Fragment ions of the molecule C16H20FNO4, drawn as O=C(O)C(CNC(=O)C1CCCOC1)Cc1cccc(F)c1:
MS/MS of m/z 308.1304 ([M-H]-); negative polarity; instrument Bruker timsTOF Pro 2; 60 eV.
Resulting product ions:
128.071 <100.0%>(C6H10NO2-)  98.062 <43.9%>(C5H8NO-)  95.031 <10.4%>(C6H4F-)  101.040 <7.6%>  121.045 <7.4%>(C8H6F-)  135.059 <6.3%>(C9H8F-)  80.050 <3.1%>(C5H6N-)
